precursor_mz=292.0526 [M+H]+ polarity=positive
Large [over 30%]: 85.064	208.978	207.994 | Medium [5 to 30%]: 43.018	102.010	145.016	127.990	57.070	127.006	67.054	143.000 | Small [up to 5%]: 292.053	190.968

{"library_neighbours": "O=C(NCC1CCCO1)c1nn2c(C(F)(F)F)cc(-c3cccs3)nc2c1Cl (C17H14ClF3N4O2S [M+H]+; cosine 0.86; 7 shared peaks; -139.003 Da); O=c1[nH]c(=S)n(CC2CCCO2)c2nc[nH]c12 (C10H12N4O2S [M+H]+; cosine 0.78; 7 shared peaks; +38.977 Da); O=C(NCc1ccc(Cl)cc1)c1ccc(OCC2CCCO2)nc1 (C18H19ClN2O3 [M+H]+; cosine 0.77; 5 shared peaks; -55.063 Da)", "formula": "C10H14ClN3O3S", "fragments": "207.994 C5H7ClN3O2S+, 127.006 C5H4ClN2+, 85.064 C5H9O+, 57.070 C4H9+, 43.018 C2H3O+", "diagnostic_ions": "57.070 = butyl cation", "groups": "sulfonamide; pyridine; aryl chloride", "smiles": "CC1(NS(=O)(=O)c2cc(Cl)cnc2N)CCOC1", "instrument": "Orbitrap ID-X", "collision_energy": "NCE 30"}
